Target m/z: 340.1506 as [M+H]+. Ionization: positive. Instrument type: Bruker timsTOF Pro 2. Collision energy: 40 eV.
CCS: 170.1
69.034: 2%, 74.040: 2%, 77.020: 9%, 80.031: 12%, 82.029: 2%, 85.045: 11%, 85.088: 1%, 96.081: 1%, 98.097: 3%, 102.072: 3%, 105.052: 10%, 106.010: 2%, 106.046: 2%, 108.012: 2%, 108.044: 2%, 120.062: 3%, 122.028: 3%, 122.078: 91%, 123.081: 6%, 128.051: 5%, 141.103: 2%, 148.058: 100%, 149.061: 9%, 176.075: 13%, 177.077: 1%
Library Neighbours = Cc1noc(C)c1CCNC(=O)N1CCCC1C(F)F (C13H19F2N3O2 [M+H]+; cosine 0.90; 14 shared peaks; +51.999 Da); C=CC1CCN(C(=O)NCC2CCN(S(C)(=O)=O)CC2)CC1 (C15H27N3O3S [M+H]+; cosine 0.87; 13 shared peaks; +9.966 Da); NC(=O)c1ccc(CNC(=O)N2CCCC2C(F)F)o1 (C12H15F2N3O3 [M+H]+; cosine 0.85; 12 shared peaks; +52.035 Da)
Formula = C13H23F2N3O3S
Fragments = 176.075 C7H14NO2S+, 148.058 C6H8F2NO+, 122.078 C5H10F2N+, 85.045 C5H6F+, 80.031 C2H4F2N+
Smiles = C1CCC(C(F)F)N1C(=O)NCC1CCN(S(C)(=O)=O)CC1
